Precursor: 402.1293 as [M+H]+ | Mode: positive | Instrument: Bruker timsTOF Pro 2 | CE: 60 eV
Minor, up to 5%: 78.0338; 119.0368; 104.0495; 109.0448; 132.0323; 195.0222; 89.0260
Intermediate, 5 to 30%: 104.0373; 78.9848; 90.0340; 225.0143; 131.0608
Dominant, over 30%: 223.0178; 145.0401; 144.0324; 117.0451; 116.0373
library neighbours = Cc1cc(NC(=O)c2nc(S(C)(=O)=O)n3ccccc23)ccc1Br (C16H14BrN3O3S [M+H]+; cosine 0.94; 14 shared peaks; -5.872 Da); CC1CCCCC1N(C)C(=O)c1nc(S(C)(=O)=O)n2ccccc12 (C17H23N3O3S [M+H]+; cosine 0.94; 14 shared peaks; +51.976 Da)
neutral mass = 401.1209
formula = C20H20FN3O3S
fragments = 145.0401 C8H5N2O+, 144.0324 C8H4N2O+, 117.0451 C7H5N2+, 116.0373 C7H4N2+, 90.0340 C6H4N+, 78.9848 CH3O2S+, 78.0338 C5H4N+
smiles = CS(=O)(=O)c1nc(C(=O)N2CCCC2Cc2cccc(F)c2)c2ccccn12
name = 2-[(3-fluorophenyl)methyl]-1-{3-methanesulfonylimidazo[1,5-a]pyridine-1-carbonyl}pyrrolidine
